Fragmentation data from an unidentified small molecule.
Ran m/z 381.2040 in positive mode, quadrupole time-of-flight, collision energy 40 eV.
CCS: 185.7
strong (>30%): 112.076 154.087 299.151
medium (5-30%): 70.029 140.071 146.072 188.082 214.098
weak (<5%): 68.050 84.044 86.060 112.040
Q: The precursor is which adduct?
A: [M+H]+
Q: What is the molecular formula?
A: C20H24N6O2
Q: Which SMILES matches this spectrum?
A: Cc1nccn1CCCC(=O)N1CCOCC1c1ncnn1-c1ccccc1
